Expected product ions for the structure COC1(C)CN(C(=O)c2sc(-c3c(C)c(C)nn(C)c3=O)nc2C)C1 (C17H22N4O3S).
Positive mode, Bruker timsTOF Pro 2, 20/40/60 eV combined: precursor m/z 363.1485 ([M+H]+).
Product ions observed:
+++ (>30%): 164.0826; 262.0656 [C12H12N3O2S+]; 363.1504 [C17H23N4O3S+]
++ (5-30%): 234.0702 [C11H12N3OS+]; 291.0921 [C13H15N4O2S+]
CCS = 188.5
